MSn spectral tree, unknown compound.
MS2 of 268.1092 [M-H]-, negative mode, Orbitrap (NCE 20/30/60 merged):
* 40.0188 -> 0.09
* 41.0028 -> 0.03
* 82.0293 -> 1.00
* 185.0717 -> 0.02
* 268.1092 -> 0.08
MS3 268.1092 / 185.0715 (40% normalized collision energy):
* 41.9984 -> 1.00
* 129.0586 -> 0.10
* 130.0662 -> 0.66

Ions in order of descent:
C15H14N3O2-, minus C4H5NO gives C11H9N2O-
- What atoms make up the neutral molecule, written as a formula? C15H15N3O2
- Structure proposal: Cc1ccc2[nH]c(C(=O)NCc3cc(C)on3)cc2c1
